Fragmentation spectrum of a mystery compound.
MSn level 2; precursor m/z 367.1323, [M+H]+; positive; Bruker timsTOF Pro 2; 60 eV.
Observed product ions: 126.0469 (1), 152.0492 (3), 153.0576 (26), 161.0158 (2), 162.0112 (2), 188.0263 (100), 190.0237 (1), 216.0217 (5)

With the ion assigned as [M+H]+, the free molecule has mass 367.1323 - 1.0073 = 366.1250.
Of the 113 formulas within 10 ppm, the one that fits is C20H19ClN4O (+0.8 ppm, RDBE 13).
Assigned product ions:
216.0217 C12H7ClNO+, loss of C8H13N3
188.0263 C11H7ClN+, loss of C9H13N3O
153.0576 C11H7N+, loss of C9H13ClN3O
152.0492 C11H6N+, loss of C9H14ClN3O
The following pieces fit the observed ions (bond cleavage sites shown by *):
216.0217 *C(=O)c1cc(-c2ccccn2)ccc1Cl
188.0263 *c1cc(-c2ccccn2)ccc1Cl
153.0576 *c1ccc(-c2ccccn2)cc1*
152.0492 *c1ccc(-c2ccccn2)cc1*
Confirmed: O=C(c1cc(-c2ccccn2)ccc1Cl)N1CCCC(c2ccn[nH]2)C1 (C20H19ClN4O).
